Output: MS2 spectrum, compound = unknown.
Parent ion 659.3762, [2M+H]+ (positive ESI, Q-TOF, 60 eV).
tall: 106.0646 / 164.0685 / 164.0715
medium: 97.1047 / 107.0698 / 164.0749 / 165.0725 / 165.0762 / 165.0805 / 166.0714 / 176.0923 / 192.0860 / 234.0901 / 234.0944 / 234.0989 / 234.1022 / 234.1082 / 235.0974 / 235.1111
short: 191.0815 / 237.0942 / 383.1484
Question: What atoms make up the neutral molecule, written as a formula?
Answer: C17H23N5O2
Question: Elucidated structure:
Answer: n1nn[nH]c1Cc1ccc(NC(=O)COC2CCCCC2C)cc1
